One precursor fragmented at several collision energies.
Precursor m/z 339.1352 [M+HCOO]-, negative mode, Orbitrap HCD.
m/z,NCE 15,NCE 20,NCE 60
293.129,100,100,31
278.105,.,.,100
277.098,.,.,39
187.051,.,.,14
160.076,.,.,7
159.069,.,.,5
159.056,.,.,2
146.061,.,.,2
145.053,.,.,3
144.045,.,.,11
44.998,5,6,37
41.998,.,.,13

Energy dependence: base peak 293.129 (C18H17N2O2-) at low CE -> 278.105 (C17H14N2O2-) at high CE.
1. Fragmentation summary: 293.129 C18H17N2O2-, 278.105 C17H14N2O2-, 277.098 C17H13N2O2-, 187.051 C10H7N2O2-, 144.045 C9H6NO-, 41.998 CNO-
2. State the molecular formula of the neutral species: C18H18N2O2
3. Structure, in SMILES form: CC1(C)C(=O)Nc2cc(C(=O)NCc3ccccc3)ccc21
